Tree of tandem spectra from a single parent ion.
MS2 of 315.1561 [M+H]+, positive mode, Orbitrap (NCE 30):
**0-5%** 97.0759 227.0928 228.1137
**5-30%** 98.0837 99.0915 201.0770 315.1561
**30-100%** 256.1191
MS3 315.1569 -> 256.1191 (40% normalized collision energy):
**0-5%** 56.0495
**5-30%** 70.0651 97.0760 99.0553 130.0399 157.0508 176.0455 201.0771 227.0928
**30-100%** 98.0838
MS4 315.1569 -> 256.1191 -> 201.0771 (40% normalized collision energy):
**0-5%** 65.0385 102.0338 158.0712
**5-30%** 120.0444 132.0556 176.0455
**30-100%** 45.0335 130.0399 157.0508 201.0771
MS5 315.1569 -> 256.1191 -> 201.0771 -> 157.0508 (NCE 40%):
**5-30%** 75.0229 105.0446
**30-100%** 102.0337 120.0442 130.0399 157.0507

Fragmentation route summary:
C15H19N6O2+ -(C2H5NO)-> C13H14N5O+ -(C3H5N)-> C10H9N4O+ -(C2H4O)-> C8H5N4+
- What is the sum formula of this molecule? C15H18N6O2
- Identify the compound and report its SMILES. c12ccccc1nc(C(=O)N1CCN(CC(=O)NC)CC1)nn2
